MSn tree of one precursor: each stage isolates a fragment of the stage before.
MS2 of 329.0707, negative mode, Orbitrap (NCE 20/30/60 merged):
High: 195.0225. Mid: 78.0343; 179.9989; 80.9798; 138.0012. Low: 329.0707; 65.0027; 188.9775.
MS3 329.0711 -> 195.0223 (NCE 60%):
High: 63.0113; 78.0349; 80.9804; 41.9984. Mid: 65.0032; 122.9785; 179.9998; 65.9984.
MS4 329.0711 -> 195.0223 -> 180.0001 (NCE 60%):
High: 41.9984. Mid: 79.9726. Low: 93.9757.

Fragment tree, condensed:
C15H13N4O3S- -(C7H6N2O)-> C8H7N2O2S- -(CH3)-> C7H4N2O2S-
1. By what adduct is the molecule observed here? [M-H]-
2. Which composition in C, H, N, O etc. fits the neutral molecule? C15H14N4O3S
3. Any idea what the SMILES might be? c1ccc(CNC(=O)c2cc3c(=O)n(C)c(=O)n(C)c3s2)cn1
